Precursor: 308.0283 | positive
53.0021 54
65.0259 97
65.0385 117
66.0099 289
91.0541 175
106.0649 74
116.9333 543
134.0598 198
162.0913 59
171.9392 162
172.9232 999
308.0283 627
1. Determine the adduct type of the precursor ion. [M+H]+
2. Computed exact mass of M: 307.0208
3. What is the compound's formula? C14H14BrNO2
4. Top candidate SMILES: CCN(C(=O)c1ccc(Br)o1)c1cccc(C)c1
5. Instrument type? Orbitrap ID-X, MSn scans merged into one pseudo-MS2
6. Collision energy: merged NCE 20/40/45/60
